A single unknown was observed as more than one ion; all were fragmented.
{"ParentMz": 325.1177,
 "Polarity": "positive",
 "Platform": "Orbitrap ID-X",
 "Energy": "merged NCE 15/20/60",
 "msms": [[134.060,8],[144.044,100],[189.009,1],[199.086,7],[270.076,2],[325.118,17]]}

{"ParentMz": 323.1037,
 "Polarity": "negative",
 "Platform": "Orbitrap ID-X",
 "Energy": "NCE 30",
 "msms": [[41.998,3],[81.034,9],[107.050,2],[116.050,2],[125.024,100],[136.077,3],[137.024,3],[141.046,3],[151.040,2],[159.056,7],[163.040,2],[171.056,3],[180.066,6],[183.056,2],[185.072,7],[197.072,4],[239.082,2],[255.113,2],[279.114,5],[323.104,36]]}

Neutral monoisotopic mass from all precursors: 324.1104 from 325.1177 as [M+H]+, 324.1110 from 323.1037 as [M-H]-.
1. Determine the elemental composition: C18H16N2O4
2. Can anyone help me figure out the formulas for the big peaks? from the [M+H]+ precursor, 199.086 C12H11N2O+; 144.044 C9H6NO+; 134.060 C8H8NO+
3. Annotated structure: Cc1cc(OC2CN(C(=O)c3ccc4[nH]ccc4c3)C2)cc(=O)o1
